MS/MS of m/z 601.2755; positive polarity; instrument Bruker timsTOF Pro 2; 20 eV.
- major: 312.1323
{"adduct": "[2M+Na]+", "neutral_mass": "289.1426", "formula": "C15H19N3O3", "fragments": "312.1323 C15H19N3NaO3+"}
